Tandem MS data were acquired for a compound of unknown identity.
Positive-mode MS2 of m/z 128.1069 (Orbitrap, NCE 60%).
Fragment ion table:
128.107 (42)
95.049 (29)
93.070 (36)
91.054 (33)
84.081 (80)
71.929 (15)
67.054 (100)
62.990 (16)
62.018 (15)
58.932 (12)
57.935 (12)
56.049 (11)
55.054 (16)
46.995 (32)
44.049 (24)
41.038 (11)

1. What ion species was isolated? [M+H]+
2. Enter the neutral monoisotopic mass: 127.0997
3. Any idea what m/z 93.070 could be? C7H9+
4. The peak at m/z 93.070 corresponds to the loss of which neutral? H5NO
5. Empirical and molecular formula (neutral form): C7H13NO
6. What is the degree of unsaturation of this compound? 2
7. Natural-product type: Alkaloids; Ornithine alkaloids; Tropane alkaloids
8. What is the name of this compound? Nortropine
9. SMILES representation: OC1CC2CCC(C1)N2
